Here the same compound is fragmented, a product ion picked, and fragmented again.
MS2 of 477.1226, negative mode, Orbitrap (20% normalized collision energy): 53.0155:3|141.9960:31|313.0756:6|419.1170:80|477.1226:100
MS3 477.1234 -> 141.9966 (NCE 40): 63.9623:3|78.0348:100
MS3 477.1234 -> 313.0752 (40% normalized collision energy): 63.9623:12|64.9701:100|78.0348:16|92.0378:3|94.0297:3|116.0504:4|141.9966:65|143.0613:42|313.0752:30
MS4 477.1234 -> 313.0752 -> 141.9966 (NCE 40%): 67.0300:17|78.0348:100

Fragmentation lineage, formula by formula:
C24H21N4O5S- -(C19H17N3O3)-> C5H4NO2S-
C24H21N4O5S- -(C9H8O3)-> C15H13N4O2S- -(C10H9N3)-> C5H4NO2S-
Q: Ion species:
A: [M-H]-
Q: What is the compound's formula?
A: C24H22N4O5S
Q: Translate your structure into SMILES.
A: O=C(O)COc1cccc(CN(Cc2ccc(-n3cccn3)cc2)S(=O)(=O)c2cccnc2)c1
Q: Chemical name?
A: Taprenepag
